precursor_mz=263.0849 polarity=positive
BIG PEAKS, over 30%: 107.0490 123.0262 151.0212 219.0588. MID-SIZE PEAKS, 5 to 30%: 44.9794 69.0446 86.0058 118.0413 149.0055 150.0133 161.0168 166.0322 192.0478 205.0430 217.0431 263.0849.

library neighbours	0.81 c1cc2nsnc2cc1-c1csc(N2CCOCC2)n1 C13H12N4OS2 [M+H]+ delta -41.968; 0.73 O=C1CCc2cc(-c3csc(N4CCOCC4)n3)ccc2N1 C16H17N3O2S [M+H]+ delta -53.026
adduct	[M+H]+
candidate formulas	C13H14N2O2S (+0.1 ppm), C12H16ClFO3 (+1.6 ppm), C13H11F5 (-1.8 ppm), C8H17F2O5P (-2.1 ppm), C21H10 (-2.4 ppm); 16 CHNOPSFCl formulas within 5 ppm
formula	C13H14N2O2S
precursor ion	C13H15N2O2S+
fragments	219.0588 C11H11N2OS+, 217.0431 C11H9N2OS+, 205.0430 C10H9N2OS+, 161.0168 C8H5N2S+, 86.0058 C3H4NS+
smiles	Oc1ccc(-c2csc(N3CCOCC3)n2)cc1
instrument	Orbitrap ID-X
collision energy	NCE 60
